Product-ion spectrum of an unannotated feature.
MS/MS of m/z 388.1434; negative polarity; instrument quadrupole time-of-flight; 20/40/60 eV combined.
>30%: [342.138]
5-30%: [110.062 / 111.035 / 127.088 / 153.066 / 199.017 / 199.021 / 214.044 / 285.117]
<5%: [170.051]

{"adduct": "[M+HCOO]-", "formula": "C14H19F2N5O3", "smiles": "C1CCN(C(=O)CNC(=O)c2cc(C(F)F)n(C)n2)C1C(=O)NC"}
